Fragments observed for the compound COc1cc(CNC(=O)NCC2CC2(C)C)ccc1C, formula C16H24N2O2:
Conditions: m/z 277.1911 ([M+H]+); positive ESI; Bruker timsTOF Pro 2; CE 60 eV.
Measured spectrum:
mz,intensity
135.0807,53
120.0575,56
119.0499,3
105.0701,34
103.0546,52
102.0468,6
91.0544,83
83.0860,3
79.0540,38
77.0386,100
65.0386,3
Ion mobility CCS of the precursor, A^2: 168.2
